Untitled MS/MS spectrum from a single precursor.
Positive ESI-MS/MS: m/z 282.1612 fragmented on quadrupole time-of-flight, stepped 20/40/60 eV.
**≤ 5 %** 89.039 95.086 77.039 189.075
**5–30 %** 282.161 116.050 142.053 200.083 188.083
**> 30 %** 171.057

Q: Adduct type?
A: [M+H]+
Q: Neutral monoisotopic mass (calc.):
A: 281.1528
Q: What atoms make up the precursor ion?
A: C17H20N3O+
Q: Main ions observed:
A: 200.083 C11H10N3O+; 171.057 C10H7N2O+; 142.053 C9H6N2+
Q: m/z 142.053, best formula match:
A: C9H6N2+
Q: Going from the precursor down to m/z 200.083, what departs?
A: C6H10
Q: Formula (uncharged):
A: C17H19N3O
Q: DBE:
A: 10
Q: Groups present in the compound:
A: amide; benzene ring; pyrrolidine; pyrazole
Q: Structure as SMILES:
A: O=C(c1ccn(-c2ccccc2)n1)N1CCCC12CCC2
